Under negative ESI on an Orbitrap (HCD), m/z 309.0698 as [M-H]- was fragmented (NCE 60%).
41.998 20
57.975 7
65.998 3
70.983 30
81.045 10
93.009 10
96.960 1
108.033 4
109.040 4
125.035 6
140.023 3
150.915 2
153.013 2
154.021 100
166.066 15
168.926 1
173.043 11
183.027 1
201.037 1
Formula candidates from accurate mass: C14H18ClF3S (+0.3 ppm), C12H15ClN6S (+1.1 ppm), C17H14N2O2S (-1.7 ppm), C9H16ClFN6OS (-2.6 ppm), C10H16F5O3P (+4.4 ppm); 33 CHNOPSFCl formulas within 5 ppm
Predicted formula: C17H14N2O2S
Main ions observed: 173.043 C11H9S-, 154.021 C6H6N2OS-, 93.009 C4HN2O-, 81.045 C4H5N2-, 41.998 CNO-
Class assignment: Naphthalenes
SMILES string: Cc1cc(=O)nc(SCC(=O)c2cccc3ccccc23)[nH]1
